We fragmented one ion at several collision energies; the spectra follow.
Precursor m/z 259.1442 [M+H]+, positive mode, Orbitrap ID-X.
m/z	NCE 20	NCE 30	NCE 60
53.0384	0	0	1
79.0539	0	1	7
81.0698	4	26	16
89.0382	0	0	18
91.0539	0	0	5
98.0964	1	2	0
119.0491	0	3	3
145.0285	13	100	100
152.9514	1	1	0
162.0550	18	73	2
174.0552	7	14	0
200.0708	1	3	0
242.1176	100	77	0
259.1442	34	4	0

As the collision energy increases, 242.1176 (C15H16NO2+) gives way to 145.0285 (C9H5O2+) as the dominant ion.
1. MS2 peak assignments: 242.1176 C15H16NO2+; 174.0552 C10H8NO2+; 162.0550 C9H8NO2+; 145.0285 C9H5O2+; 89.0382 C7H5+; 81.0698 C6H9+
2. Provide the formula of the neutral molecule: C15H18N2O2
3. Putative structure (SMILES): NCC1CCCC1NC(=O)c1cc2ccccc2o1
